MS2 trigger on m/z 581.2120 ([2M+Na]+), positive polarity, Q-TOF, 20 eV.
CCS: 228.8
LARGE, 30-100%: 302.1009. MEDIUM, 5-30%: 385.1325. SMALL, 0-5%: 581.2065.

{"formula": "C14H17NO5"}
